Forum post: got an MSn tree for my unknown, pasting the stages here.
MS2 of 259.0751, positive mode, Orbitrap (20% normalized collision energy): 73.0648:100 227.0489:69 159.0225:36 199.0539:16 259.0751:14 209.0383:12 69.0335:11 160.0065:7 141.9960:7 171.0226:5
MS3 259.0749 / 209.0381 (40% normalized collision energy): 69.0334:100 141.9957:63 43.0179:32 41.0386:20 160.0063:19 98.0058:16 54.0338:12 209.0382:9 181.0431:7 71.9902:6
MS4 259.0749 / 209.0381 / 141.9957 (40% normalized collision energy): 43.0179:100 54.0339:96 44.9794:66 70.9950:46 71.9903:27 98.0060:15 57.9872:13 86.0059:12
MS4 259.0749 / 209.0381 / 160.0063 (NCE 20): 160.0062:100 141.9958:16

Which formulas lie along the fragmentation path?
C10H15N2O4S+, minus CH6O2 gives C9H9N2O2S+, minus C4H5N gives C5H4NO2S+
{"adduct": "[M+H]+", "formula": "C10H14N2O4S", "smiles": "C(=O)(O)c1csc(CNC(=O)C(C)(C)OC)n1"}
